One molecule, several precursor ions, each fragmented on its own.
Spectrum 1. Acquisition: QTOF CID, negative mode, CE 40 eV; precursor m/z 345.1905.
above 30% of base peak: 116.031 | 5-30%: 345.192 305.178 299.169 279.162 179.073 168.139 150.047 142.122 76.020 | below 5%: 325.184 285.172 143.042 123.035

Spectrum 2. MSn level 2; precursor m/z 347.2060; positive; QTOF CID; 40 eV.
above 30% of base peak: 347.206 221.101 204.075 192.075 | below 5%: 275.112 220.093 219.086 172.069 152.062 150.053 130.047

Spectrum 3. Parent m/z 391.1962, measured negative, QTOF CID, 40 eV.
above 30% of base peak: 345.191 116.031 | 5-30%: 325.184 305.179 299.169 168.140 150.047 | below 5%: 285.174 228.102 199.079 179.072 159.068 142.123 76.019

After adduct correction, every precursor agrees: 346.1978 from 345.1905 as [M-H]-; 346.1987 from 347.2060 as [M+H]+; 346.1980 from 391.1962 as [M+HCOO]-.
Formula: C16H25F3N4O
Fragments: from the [M+HCOO]- precursor, 345.191 C16H24F3N4O-, 325.184 C16H23F2N4O-, 150.047 C7H5FN3-, 142.123 C8H16NO-
Smiles: CCCCC(CC)C(=O)NCc1nnc2n1CCC(C(F)(F)F)C2
